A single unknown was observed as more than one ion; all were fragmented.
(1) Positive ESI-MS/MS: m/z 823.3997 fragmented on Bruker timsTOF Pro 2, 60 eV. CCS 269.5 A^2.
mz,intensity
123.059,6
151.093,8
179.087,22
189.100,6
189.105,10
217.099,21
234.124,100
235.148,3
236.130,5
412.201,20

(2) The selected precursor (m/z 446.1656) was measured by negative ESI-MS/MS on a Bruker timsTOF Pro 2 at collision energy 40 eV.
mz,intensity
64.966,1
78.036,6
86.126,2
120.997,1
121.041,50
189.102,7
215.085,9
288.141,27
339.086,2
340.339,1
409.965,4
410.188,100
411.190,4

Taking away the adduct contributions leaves 411.1962 from 823.3997 as [2M+H]+; 411.1962 from 446.1656 as [M+Cl]-.
1. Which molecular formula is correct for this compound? C23H26FN3O3
2. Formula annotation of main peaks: from the [2M+H]+ precursor, 234.124 C12H16N3O2+, 189.100 C11H13N2O+, 123.059 C8H8F+
3. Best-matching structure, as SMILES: O=C(NC1(c2ccc(F)cc2)CCOCC1)C1CCN(C(=O)c2cccnc2)CC1
4. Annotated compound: N-[4-(4-fluorophenyl)oxan-4-yl]-1-(pyridine-3-carbonyl)piperidine-4-carboxamide
